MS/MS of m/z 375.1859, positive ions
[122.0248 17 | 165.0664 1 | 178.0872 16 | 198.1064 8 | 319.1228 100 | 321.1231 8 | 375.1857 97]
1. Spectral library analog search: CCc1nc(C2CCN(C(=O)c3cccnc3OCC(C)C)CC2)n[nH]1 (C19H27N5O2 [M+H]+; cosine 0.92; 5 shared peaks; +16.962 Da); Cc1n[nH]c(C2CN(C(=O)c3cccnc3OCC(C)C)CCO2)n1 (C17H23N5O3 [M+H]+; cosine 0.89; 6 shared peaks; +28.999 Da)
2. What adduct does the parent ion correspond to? [M+H]+
3. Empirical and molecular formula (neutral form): C19H26N4O2S
4. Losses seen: C4H8 (butene) to 319.1228
5. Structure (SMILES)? Cc1nc(N2CCN(C(=O)c3cccnc3OCC(C)C)CC2)sc1C
6. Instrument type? Bruker timsTOF Pro 2
7. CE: 20 eV
8. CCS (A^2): 194.2
